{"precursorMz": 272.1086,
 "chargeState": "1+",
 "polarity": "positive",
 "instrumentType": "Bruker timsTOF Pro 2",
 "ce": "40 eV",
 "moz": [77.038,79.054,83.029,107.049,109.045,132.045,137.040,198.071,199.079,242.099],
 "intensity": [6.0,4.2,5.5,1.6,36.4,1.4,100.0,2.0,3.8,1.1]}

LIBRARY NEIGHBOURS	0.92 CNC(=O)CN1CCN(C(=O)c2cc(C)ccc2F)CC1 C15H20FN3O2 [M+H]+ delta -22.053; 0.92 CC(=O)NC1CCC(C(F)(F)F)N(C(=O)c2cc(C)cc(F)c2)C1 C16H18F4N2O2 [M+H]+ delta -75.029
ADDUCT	[M+H-H2O]+
NEUTRAL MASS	289.1114
FORMULA	C16H16FNO3
NAME	2-fluoro-N-[3-(hydroxymethyl)-4-methoxyphenyl]-3-methylbenzamide
SMILES	c1ccc(C)c(F)c1C(=O)Nc1ccc(OC)c(CO)c1
